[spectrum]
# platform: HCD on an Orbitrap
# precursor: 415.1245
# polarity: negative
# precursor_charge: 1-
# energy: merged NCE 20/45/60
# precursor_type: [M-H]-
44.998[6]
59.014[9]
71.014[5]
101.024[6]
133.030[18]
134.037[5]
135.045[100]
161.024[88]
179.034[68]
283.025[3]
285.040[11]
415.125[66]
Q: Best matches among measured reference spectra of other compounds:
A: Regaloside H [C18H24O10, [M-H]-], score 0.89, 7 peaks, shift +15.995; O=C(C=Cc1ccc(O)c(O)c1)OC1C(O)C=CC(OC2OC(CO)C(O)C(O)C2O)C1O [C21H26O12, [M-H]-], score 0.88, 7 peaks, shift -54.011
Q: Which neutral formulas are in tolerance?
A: C18H24O11 (-0.2 ppm), C14H29ClN4O4S2 (-0.2 ppm), C17H19F3N4O5 (+2.5 ppm); 95 CHNOPSFCl formulas within 5 ppm
Q: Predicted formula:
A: C18H24O11
Q: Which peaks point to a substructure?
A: 179.034 = caffeate; 59.014 = acetate or sugar cross-ring ion
Q: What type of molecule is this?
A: Glycerolipids
Q: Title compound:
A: Regaloside C
Q: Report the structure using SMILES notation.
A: O=C(C=Cc1ccc(O)c(O)c1)OCC(O)COC1OC(CO)C(O)C(O)C1O
Q: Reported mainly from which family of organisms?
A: Liliaceae
